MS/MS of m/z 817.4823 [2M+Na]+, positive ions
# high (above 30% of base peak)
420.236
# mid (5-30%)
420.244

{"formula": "C22H31N5O2", "instrument": "Bruker timsTOF Pro 2", "collision_energy": "40 eV", "ccs": "288.2"}
